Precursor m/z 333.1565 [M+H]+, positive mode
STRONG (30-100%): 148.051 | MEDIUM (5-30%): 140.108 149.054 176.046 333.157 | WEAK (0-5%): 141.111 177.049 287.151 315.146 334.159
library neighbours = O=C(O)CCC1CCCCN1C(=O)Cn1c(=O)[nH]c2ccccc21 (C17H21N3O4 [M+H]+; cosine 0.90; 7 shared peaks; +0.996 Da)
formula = C16H20N4O4
smiles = O=C(O)CCC1CCCCN1C(=O)Cn1nc2ccccn2c1=O
name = 3-[1-(2-{3-oxo-2H,3H-[1,2,4]triazolo[4,3-a]pyridin-2-yl}acetyl)piperidin-2-yl]propanoic acid
instrument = Bruker timsTOF Pro 2
collision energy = 20 eV
ccs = 173.6
